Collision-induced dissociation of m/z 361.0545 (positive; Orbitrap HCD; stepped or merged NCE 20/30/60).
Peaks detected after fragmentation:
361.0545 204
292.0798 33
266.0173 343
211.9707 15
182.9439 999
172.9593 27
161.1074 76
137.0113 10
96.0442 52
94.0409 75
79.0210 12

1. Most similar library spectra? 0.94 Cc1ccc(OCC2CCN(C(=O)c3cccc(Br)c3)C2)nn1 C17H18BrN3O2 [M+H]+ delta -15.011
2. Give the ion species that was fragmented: [M+H]+
3. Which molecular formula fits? C17H17BrN2O2
4. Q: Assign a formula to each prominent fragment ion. 266.0173 C12H13BrNO+; 182.9439 C7H4BrO+; 161.1074 C10H13N2+; 96.0442 C5H6NO+; 94.0409 C6H6O+
5. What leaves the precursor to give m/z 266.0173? C5H5NO
6. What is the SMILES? c1cccc(OCC2CCN(C(=O)c3ccccc3Br)C2)n1
